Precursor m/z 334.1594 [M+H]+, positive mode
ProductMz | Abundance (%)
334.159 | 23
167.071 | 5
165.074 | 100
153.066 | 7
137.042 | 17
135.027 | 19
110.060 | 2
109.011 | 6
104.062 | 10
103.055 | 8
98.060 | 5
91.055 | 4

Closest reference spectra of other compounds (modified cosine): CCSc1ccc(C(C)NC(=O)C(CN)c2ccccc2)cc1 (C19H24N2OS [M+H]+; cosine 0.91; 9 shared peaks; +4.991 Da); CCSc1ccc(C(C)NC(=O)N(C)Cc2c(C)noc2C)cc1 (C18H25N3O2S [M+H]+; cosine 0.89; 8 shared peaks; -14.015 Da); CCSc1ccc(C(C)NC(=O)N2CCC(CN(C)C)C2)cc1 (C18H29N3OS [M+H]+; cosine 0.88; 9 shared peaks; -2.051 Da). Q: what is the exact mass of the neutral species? 333.1511. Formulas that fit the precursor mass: C17H23N3O2S (+3.1 ppm), C15H25FNO4P (+4.8 ppm), C19H21F2NO2 (-5.7 ppm); 46 CHNOPSFCl formulas within 10 ppm. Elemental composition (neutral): C17H23N3O2S. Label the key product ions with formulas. 165.074 C10H13S+; 137.042 C8H9S+; 135.027 C8H7S+. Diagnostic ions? 91.055 = benzyl/tropylium. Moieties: urea, thioether, benzene ring. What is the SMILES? CCSc1ccc(C(C)NC(=O)NCc2c(C)noc2C)cc1. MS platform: Bruker timsTOF Pro 2. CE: stepped 20/40/60 eV. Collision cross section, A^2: 171.3.
